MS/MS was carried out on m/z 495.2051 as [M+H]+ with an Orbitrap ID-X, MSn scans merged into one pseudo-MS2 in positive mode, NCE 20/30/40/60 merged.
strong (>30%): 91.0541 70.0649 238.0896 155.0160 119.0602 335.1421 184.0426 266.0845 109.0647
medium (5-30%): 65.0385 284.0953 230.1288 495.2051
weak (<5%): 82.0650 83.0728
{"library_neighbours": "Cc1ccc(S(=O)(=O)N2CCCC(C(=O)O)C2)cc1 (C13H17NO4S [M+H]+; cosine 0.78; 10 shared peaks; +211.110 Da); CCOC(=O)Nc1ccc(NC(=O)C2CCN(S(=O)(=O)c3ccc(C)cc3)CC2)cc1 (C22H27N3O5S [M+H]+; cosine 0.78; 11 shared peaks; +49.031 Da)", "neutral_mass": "494.1988", "formula": "C26H30N4O4S", "smiles": "Cc1ccc(S(=O)(=O)N2CCCC(C(=O)N3CCCC3c3nc(-c4ccccc4C)no3)C2)cc1", "name": "1-(4-METHYLBENZENESULFONYL)-3-{2-[3-(2-METHYLPHENYL)-1,2,4-OXADIAZOL-5-YL]PYRROLIDINE-1-CARBONYL}PIPERIDINE"}
